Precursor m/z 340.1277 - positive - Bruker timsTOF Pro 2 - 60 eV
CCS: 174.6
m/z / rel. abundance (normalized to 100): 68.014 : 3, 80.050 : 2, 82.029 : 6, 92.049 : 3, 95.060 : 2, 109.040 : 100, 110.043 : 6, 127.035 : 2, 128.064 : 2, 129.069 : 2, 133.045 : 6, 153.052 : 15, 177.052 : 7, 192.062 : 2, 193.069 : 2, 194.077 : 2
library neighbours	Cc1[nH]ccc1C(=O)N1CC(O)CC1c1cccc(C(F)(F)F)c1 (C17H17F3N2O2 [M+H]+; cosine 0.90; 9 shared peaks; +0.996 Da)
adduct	[M+H]+
candidate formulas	C16H16F3N3O2 (+2.8 ppm), C10H19ClFN7O3 (-5.2 ppm), C9H13F4N9O (+7.4 ppm), C11H14F5N7 (-7.8 ppm), C10H21ClF3N3O4 (+9.3 ppm); 64 CHNOPSFCl formulas within 10 ppm
formula	C16H16F3N3O2
fragments	153.052 C9H7F2+, 109.040 C5H5N2O+, 82.029 C4H4NO+
rdbe	9
groups	amide; alcohol; benzene ring; pyrrolidine; pyrazole; trifluoromethyl
name	1-(5-methyl-1H-pyrazole-4-carbonyl)-5-[3-(trifluoromethyl)phenyl]pyrrolidin-3-ol
smiles	Cc1[nH]ncc1C(=O)N1CC(O)CC1c1cccc(C(F)(F)F)c1
